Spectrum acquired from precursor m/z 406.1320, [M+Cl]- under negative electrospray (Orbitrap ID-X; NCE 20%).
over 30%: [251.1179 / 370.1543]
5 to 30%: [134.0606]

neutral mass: 371.1634
fragments: 370.1543 C23H20N3O2-; 251.1179 C16H15N2O-; 134.0606 C8H8NO-
neutral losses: ClH (hydrogen chloride) to 370.1543
formula: C23H21N3O2
smiles: CC1(CC(=O)Nc2ccccc2)Nc2ccccc2C(=O)N1c1ccccc1
